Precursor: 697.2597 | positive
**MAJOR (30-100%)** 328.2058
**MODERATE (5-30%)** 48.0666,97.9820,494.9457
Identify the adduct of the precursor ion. [2M+H]+. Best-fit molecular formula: C16H20N4O3S. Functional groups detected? carboxylic acid; amide; piperidine; thiophene. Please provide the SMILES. O=C(O)CCC1CCCCN1C(=O)c1cn(Cc2cccs2)nn1. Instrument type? Bruker timsTOF Pro 2. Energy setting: 40 eV. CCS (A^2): 241.0.
